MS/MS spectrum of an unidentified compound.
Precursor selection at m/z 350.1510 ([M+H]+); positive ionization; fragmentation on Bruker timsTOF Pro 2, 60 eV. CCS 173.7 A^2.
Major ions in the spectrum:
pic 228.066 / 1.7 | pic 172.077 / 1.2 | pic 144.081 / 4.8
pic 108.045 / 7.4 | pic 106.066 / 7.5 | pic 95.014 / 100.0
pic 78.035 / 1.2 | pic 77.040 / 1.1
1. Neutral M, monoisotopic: 349.1426
2. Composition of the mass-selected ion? C20H20N3O3+
3. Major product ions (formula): 144.081 C10H10N+; 108.045 C6H6NO+; 106.066 C7H8N+; 95.014 C5H3O2+
4. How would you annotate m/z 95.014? C5H3O2+
5. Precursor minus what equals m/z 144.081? C10H10N2O3
6. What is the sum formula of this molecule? C20H19N3O3
7. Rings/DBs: 13
8. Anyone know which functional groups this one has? amide, benzene ring, pyridine, furan
9. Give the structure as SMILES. CC(NC(=O)c1ccccc1N(C)C(=O)c1ccco1)c1cccnc1
